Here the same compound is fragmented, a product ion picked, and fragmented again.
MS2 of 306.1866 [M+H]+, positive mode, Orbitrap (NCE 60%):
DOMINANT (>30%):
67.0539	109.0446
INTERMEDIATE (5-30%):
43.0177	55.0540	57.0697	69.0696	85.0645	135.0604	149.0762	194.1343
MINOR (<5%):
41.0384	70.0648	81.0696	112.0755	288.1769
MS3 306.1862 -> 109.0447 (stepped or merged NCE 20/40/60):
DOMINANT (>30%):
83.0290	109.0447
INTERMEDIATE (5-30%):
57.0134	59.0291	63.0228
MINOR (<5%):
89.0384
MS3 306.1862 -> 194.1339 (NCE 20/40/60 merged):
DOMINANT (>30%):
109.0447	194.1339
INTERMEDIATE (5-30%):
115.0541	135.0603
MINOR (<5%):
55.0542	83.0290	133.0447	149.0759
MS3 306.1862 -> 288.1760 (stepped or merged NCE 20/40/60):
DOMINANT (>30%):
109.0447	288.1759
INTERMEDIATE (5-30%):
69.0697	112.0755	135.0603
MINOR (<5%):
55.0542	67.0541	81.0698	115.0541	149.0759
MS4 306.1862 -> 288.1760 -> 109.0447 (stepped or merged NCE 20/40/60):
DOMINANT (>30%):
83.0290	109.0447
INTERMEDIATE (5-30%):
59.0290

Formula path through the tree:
C18H25FNO2+ -(C11H19NO2)-> C7H6F+
C18H25FNO2+ -(C6H8O2)-> C12H17FN+
C18H25FNO2+ -(H2O)-> C18H23FNO+ -(C11H17NO)-> C7H6F+
1. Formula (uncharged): C18H24FNO2
2. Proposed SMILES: O=C(C1CCOCC1)N1CCCCC(c2ccc(F)cc2)C1
